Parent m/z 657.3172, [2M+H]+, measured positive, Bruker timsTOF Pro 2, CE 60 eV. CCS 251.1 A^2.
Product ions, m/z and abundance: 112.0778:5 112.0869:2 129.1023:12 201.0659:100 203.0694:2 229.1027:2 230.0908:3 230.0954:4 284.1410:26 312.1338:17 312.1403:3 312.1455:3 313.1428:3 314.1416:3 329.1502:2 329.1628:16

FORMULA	C17H20N4O3
PRECURSOR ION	C34H41N8O6+
FRAGMENTS	329.1628 C17H21N4O3+, 312.1338 C17H18N3O3+, 284.1410 C16H18N3O2+, 230.0908 C12H12N3O2+, 201.0659 C11H9N2O2+, 129.1023 C6H13N2O+
GROUPS	amide, methoxy, benzene ring, piperidine, pyrazole
SMILES	O=C(N)C1CCN(C(=O)c2cc(-c3cccc(OC)c3)n[nH]2)CC1
